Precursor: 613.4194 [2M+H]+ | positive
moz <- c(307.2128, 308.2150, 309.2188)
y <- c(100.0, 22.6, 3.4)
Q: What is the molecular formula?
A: C16H26N4O2
Q: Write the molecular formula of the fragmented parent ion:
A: C32H53N8O4+
Q: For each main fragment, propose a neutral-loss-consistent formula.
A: 307.2128 C16H27N4O2+
Q: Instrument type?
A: Bruker timsTOF Pro 2
Q: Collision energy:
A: 20 eV
Q: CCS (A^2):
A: 256.8
